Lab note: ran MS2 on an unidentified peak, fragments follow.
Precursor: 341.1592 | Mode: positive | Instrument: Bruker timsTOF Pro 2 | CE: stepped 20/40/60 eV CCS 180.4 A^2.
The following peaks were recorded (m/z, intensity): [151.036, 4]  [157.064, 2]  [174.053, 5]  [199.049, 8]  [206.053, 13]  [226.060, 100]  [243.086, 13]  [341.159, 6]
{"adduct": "[M+H]+", "neutral_mass": "340.1511", "fragments": "243.086 C10H10F3N4+; 226.060 C10H7F3N3+; 174.053 C8H7F3N+", "formula": "C16H19F3N4O", "groups": "amide, benzene ring, trifluoromethyl", "smiles": "CC(C)C(C)C(=O)NC(c1cccc(C(F)(F)F)c1)c1nnc[nH]1"}
